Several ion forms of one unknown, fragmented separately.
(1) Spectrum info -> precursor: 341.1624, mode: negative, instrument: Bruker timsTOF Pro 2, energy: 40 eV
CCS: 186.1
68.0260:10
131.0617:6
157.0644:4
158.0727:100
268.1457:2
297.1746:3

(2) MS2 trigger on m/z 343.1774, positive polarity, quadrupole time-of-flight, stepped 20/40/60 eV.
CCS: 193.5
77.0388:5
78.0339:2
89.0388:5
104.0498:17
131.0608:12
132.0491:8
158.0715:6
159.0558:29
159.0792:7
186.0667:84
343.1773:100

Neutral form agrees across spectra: 342.1697 from 341.1624 as [M-H]-; 342.1701 from 343.1774 as [M+H]+.
FORMULA: C18H22N4O3
FRAGMENTS: from the [M-H]- precursor, 158.0727 C9H8N3-, 157.0644 C11H9O-, 68.0260 C2H2N3-
SMILES: Cc1cc(C(=O)N2CCCC(CC(=O)O)CC2)ccc1-n1cncn1
